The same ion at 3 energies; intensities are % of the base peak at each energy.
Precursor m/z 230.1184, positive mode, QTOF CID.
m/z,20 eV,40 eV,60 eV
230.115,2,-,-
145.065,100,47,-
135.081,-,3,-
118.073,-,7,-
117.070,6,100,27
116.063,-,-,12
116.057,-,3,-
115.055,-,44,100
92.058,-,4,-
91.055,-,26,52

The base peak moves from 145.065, C10H9O+, at the lowest energy to 115.055, C9H7+, at the highest.
Adduct: [M+H-H2O]+
Formula: C14H17NO3
Smiles: CC(CNC(=O)c1cccc2c1CCC2)C(=O)O
